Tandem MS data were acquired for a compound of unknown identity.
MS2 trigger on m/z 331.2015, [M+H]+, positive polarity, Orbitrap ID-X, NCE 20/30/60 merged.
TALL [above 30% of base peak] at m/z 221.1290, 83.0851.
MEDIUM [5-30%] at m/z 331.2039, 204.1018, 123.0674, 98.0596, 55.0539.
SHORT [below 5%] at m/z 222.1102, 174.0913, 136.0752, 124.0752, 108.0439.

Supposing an [M+H]+ ion, M works out to 331.2015 - 1.0073 = 330.1942 Da.
Got 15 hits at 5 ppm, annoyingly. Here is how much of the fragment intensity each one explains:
C19H26N2O3 -0.4 ppm, 99%
C14H27ClN6O +2.2 ppm, 98%
C12H26N8OS -2.4 ppm, 98%
C13H27N6O2P +2.8 ppm, 95%
C16H27FN2O4 -3.8 ppm, 94%
The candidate C19H26N2O3 wins on explained fragment intensity; error -0.4 ppm, RDBE 8.
Fragment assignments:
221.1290 C12H17N2O2+, loss of C7H10O
204.1018 C12H14NO2+, loss of C7H13NO
136.0752 C8H10NO+, loss of C11H17NO2
123.0674 C7H9NO+, loss of C12H18NO2
98.0596 C5H8NO+, loss of C14H19NO2
83.0851 C6H11+, loss of C13H16N2O3
55.0539 C4H7+, loss of C15H20N2O3
Here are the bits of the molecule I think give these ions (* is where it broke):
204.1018 *CC1CC(=O)N(c2ccc(OC)cc2)C1
136.0752 *CN(*)c1ccc(OC)cc1
123.0674 *N(*)c1ccc(OC)cc1
98.0596 *CC1CC(=O)N(*)C1
So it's COc1ccc(N2CC(CNC(=O)C3CCCCC3)CC2=O)cc1, which fits C19H26N2O3.
